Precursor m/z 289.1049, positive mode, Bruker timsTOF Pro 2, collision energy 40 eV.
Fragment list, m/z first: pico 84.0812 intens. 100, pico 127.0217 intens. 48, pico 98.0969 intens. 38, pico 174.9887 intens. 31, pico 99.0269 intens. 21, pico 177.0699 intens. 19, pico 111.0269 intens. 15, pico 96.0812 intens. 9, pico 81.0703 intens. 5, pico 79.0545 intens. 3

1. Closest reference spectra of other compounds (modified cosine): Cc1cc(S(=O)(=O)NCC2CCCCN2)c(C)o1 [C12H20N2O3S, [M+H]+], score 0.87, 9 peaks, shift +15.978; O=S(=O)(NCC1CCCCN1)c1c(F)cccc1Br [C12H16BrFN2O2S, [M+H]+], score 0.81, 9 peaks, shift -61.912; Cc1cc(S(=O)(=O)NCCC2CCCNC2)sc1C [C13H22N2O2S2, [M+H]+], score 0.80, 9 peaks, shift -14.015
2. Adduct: [M+H]+
3. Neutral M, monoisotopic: 288.0966
4. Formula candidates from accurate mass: C17H17FOS (-2.7 ppm), C12H20N2O2S2 (+3.5 ppm), C14H18F2O2S (-6.7 ppm), C8H18ClFN4O4 (-8.5 ppm), C12H14F6O (+9.5 ppm); 42 CHNOPSFCl formulas within 10 ppm
5. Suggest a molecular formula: C12H20N2O2S2
6. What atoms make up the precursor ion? C12H21N2O2S2+
7. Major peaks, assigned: 174.9887 C6H7O2S2+; 98.0969 C6H12N+; 84.0812 C5H10N+
8. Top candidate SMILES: Cc1cc(S(=O)(=O)NCC2CCCCN2)sc1C
9. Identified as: 4,5-dimethyl-N-[(piperidin-2-yl)methyl]thiophene-2-sulfonamide
